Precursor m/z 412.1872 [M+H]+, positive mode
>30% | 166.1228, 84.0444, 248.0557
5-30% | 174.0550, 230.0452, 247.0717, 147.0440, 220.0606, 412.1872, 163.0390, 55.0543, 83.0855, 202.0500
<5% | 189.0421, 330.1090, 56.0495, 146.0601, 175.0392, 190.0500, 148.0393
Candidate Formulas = C22H25N3O5 (+1.2 ppm), C25H24F3NO (-2.6 ppm), C10H28F3N9OS2 (-2.7 ppm); 57 CHNOPSFCl formulas within 5 ppm
Formula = C22H25N3O5
Fragments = 247.0717 C12H11N2O4+, 230.0452 C12H8NO4+, 174.0550 C10H8NO2+, 166.1228 C10H16NO+, 84.0444 C4H6NO+
Smiles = O=C(NC1CC(=O)N(C2CCCCC2)C1)c1ncoc1-c1ccc2c(c1)OCCO2
Instrument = Orbitrap ID-X
Collision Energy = NCE 20/30/60 merged
